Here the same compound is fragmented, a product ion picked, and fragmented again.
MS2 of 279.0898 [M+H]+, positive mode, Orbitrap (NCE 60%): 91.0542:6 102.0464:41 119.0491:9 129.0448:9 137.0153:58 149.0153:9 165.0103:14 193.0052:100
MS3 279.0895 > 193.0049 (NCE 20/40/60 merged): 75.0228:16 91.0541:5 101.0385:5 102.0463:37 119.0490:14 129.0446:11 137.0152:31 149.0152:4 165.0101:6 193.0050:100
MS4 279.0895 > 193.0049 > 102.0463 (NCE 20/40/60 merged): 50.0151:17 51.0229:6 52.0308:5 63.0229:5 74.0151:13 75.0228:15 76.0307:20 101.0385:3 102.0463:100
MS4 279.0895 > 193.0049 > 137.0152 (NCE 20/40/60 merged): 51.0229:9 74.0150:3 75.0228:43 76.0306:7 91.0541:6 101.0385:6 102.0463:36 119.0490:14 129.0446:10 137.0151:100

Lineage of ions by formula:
C14H16ClN2O2+ -(C4H10N2)-> C10H6ClO2+ -(C2ClO2)-> C8H6+
C14H16ClN2O2+ -(C4H10N2)-> C10H6ClO2+ -(C2O2)-> C8H6Cl+
1. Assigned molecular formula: C14H15ClN2O2
2. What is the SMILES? Cc1c(C(=O)N2CCNCC2)oc2c(Cl)cccc12
